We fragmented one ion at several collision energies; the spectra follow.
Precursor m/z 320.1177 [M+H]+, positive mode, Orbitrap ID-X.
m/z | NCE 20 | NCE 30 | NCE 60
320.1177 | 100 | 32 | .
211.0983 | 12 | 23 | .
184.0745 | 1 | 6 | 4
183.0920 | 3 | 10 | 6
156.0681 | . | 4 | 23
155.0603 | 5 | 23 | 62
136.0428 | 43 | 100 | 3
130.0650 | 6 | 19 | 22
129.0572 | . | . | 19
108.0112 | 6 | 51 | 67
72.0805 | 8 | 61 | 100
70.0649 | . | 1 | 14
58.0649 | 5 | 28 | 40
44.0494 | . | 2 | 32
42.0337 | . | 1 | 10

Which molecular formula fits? C14H17N5O2S. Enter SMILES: CN(C)S(=O)(=O)CCn1cc(-c2ccc3[nH]ccc3c2)nn1.
